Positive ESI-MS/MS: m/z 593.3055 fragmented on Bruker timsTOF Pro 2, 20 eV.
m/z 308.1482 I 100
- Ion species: [2M+Na]+
- Empirical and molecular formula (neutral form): C14H23NO5
